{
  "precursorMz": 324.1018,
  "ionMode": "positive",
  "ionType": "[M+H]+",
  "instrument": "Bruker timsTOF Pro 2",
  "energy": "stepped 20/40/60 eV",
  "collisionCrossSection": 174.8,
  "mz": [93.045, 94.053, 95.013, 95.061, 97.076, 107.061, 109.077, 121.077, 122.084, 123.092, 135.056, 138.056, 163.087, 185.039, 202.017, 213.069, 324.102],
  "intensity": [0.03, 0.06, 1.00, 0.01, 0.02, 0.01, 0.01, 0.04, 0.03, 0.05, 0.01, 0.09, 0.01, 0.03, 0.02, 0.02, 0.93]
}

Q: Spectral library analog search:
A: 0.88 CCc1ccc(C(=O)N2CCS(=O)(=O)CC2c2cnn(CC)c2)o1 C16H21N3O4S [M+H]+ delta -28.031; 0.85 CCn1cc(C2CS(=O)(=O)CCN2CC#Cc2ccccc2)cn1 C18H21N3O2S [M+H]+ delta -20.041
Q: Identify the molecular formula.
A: C14H17N3O4S
Q: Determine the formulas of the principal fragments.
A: 138.056 C7H8NO2+, 123.092 C7H11N2+, 122.084 C7H10N2+, 121.077 C7H9N2+, 95.013 C5H3O2+, 94.053 C5H6N2+
Q: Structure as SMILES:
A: c1nn(CC)cc1C1CS(=O)(=O)CCN1C(=O)c1ccco1
